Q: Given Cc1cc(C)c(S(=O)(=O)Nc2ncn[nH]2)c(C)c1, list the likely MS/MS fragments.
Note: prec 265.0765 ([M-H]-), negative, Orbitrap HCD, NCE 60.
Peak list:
63.9620  1.00
82.0280  0.75
119.0862  0.47
135.0812  0.02
163.0758  0.02
183.0479  0.06
